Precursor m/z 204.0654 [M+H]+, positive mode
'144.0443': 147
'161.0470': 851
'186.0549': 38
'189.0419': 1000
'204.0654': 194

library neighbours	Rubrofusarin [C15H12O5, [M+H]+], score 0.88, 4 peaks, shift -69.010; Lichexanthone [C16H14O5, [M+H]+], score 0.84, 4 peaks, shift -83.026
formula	C11H9NO3
fragments	189.0419 C10H7NO3+; 161.0470 C9H7NO2+; 144.0443 C9H6NO+
neutral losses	CH3 (a methyl radical) to 189.0419
smiles	COc1ccc(C(=O)O)c2cnccc12
instrument	Orbitrap ID-X
collision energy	NCE 45%
